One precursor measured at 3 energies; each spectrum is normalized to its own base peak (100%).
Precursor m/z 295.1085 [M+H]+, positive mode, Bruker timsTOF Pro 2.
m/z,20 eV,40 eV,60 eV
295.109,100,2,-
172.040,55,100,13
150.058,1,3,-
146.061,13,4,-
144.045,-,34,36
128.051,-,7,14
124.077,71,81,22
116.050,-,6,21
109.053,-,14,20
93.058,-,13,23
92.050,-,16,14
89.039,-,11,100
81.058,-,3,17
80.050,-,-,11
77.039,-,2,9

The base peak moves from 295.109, C17H15N2O3+, at the lowest energy to 89.039, C7H5+, at the highest.
1. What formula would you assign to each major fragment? 172.040 C10H6NO2+, 146.061 C9H8NO+, 144.045 C9H6NO+, 128.051 C9H6N+, 124.077 C7H10NO+, 116.050 C8H6N+, 109.053 C6H7NO+, 93.058 C6H7N+
2. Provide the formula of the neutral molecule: C17H14N2O3
3. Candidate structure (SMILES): COc1cccc(NC(=O)c2c[nH]c(=O)c3ccccc23)c1
